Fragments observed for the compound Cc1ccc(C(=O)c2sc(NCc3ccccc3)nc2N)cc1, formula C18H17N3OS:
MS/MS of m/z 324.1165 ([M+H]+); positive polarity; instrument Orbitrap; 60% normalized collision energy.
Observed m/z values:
MZ 232.0539 INT 129 (C11H10N3OS+) | MZ 190.0318 INT 21 | MZ 119.0597 INT 51 | MZ 119.0487 INT 259 (C8H7O+) | MZ 109.0643 INT 36 | MZ 91.0537 INT 999 (C7H7+)
MZ 65.0381 INT 31
